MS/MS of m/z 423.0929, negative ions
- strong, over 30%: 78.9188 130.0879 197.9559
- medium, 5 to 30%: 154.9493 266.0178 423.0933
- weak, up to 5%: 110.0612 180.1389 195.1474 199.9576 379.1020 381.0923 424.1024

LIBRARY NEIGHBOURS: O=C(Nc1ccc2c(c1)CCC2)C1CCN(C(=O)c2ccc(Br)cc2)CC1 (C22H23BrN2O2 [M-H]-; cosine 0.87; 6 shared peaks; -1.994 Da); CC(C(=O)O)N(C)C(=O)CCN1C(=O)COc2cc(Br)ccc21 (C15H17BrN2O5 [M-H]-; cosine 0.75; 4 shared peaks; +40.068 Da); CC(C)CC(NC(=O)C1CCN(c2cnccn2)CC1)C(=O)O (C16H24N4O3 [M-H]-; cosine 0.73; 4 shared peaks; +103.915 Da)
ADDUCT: [M-H]-
NEUTRAL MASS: 424.0998
FORMULA: C19H25BrN2O4
RDBE: 8
GROUPS: carboxylic acid; amide; benzene ring; piperidine; aryl bromide
SMILES: CCCC(C)(NC(=O)C1CCN(C(=O)c2ccc(Br)cc2)CC1)C(=O)O
INSTRUMENT: Bruker timsTOF Pro 2
COLLISION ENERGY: 40 eV
CCS: 205.1
